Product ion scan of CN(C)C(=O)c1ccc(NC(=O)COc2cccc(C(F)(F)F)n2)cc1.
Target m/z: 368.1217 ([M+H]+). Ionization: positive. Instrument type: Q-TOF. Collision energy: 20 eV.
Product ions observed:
120.0451 (3), 128.0310 (4), 164.0325 (4), 165.1030 (22), 176.0326 (95), 177.1030 (3), 204.0274 (100), 323.0644 (5), 368.1227 (72)
Collision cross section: 185.5
